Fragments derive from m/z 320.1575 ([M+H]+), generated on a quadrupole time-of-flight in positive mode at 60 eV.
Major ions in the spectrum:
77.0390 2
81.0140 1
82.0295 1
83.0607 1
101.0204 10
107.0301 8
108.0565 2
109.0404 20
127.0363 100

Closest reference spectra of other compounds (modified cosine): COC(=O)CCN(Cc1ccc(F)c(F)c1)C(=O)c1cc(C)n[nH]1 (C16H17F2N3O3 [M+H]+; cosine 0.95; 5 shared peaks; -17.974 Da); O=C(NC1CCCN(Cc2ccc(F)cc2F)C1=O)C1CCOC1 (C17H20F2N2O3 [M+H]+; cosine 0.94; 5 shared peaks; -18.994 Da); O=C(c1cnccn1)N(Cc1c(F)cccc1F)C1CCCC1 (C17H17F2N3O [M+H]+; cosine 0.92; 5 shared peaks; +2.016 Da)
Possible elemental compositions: C9H21ClF3N7 (+1.0 ppm), C17H19F2N3O (+1.9 ppm), C12H25F3NO3P (-6.9 ppm); 29 CHNOPSFCl formulas within 10 ppm
Top-ranked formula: C17H19F2N3O
Compound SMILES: Cn1cc(C(=O)N(Cc2cc(F)ccc2F)C2CCCC2)cn1
